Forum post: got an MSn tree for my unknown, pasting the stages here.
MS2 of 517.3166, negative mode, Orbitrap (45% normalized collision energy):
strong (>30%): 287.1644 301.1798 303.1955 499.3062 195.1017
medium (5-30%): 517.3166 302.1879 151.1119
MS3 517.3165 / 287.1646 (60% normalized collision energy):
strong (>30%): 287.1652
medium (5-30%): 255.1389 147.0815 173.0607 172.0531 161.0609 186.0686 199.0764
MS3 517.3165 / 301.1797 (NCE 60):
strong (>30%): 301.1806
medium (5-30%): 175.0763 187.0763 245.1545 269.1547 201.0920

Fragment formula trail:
C30H45O7-, minus C12H22O4 gives C18H23O3-
C30H45O7-, minus C11H20O4 gives C19H25O3-
Question: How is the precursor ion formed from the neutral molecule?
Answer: [M-H]-
Question: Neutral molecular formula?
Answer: C30H46O7
Question: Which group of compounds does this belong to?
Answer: Prenol lipids
Question: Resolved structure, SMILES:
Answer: CC(CC(=O)CC(C)C1CC(O)C2(C)C3=C(C(=O)CC12C)C1(C)CCC(O)C(C)(C)C1CC3O)C(=O)O
Question: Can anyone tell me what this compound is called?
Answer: Ganoderic Acid C2
